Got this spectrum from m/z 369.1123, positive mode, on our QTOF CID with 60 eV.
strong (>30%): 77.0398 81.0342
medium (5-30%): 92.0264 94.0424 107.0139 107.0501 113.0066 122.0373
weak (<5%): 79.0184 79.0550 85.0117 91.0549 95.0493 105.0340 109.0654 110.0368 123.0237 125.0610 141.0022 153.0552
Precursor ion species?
[M+H]+
Neutral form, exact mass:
368.1042
Which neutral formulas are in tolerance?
C16H18ClFN4O3 (-0.3 ppm), C16H20N2O6S (+2.2 ppm), C10H18F5N4O3P (+3.7 ppm), C16H23ClF2O3S (+7.0 ppm), C19H14F2N4O2 (-9.4 ppm); 135 CHNOPSFCl formulas within 10 ppm
What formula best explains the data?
C16H20N2O6S
Assign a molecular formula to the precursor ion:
C16H21N2O6S+
What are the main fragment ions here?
107.0139 C6H3O2+, 81.0342 C5H5O+, 77.0398 C6H5+
Putative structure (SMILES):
COc1cccc(OC)c1S(=O)(=O)N(C)CC(=O)NCc1ccco1
So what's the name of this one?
N-[(furan-2-yl)methyl]-2-(N-methyl-2,6-dimethoxybenzenesulfonamido)acetamide
